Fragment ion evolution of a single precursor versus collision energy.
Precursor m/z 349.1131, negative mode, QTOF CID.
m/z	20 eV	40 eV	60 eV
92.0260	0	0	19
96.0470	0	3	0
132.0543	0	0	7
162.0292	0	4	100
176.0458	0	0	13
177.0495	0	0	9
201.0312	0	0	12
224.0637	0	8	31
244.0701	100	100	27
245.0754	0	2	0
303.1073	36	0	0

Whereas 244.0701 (C10H9F3N3O-) is the most intense fragment under gentle conditions, 162.0292 (C5H3F3N3-) prevails under harsh ones.
Adduct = [M+HCOO]-
Fragments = 303.1073 C12H14F3N4O2-; 244.0701 C10H9F3N3O-; 224.0637 C10H8F2N3O-; 176.0458 C8H6N3O2-; 162.0292 C5H3F3N3-
Formula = C12H15F3N4O2
Smiles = NC(=O)CC1(O)CCCN(c2nccc(C(F)(F)F)n2)C1
Name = 2-{3-hydroxy-1-[4-(trifluoromethyl)pyrimidin-2-yl]piperidin-3-yl}acetamide
